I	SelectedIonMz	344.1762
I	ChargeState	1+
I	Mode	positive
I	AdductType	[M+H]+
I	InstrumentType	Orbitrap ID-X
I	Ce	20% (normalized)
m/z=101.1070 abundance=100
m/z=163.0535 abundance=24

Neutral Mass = 343.1678
Formula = C14H25N5O3S
Fragments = 163.0535 C5H11N2O2S+; 101.1070 C5H13N2+
Groups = alcohol; tertiary amine; sulfonamide; piperazine; pyrazole
Smiles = n1(CC2CC(O)C(NS(=O)(=O)N3CCN(C)CC3)C2)cccn1
